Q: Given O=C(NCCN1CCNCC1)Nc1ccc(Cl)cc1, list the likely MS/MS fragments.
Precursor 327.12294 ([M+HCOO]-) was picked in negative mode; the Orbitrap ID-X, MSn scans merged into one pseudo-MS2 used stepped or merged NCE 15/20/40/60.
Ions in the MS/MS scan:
  m/z (Th)  Abundance
  44.99770       15.1
 126.01155      100.0
 281.11742       31.9
